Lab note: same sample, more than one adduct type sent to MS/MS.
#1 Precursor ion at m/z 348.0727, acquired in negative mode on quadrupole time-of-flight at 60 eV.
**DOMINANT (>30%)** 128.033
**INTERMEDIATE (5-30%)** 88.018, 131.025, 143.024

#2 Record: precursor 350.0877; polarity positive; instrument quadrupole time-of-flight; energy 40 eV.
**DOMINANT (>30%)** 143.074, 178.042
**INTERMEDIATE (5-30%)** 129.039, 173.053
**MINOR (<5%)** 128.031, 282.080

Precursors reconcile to 349.0800 from 348.0727 as [M-H]-; 349.0804 from 350.0877 as [M+H]+.
formula: C17H14ClF2N3O
fragments: from the [M+H]+ precursor, 178.042 C10H9ClN+; 129.039 C6H5F2N+
smiles: O=C(NCCc1c[nH]c2ccc(Cl)cc12)C(F)(F)c1cccnc1
